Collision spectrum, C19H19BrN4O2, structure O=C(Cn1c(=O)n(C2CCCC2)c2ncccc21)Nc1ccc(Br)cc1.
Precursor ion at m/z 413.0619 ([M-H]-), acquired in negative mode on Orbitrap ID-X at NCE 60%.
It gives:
78.9183[23]; 93.0452[3]; 118.0404[36]; 134.0353[38];
144.0561[2]; 147.0431[2]; 169.9603[5]; 186.1028[3];
188.1184[2]; 202.0977[100]; 214.0977[6]; 216.1133[3]
